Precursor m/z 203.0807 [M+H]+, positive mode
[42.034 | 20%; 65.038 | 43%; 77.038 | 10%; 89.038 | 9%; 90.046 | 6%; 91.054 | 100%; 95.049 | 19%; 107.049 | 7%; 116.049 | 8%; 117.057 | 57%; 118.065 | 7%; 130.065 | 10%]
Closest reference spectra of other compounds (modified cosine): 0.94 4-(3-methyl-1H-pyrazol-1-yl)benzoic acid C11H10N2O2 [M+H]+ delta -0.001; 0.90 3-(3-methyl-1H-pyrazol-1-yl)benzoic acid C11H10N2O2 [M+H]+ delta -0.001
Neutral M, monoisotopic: 202.0742
So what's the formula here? C11H10N2O2
Diagnostic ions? 77.038 = phenyl
How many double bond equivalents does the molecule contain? 8
Top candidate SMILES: Cc1ccnn1-c1ccc(C(=O)O)cc1
Instrument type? Orbitrap ID-X
CE: 60% (normalized)
